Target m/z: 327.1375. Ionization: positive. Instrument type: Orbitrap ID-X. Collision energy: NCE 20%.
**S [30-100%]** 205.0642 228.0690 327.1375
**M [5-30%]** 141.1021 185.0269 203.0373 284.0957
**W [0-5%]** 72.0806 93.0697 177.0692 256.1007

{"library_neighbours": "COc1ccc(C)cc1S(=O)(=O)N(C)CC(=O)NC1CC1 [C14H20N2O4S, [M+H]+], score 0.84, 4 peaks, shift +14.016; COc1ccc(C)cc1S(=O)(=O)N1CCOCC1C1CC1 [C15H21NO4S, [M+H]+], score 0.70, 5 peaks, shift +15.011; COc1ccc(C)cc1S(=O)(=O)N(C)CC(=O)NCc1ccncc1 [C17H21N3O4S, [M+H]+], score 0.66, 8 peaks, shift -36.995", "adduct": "[M+H]+", "formula": "C15H22N2O4S", "name": "2-Methoxy-5,N-dimethyl-N-(2-oxo-2-pyrrolidin-1-yl-ethyl)-benzenesulfonamide", "smiles": "COc1ccc(C)cc1S(=O)(=O)N(C)CC(=O)N1CCCC1"}
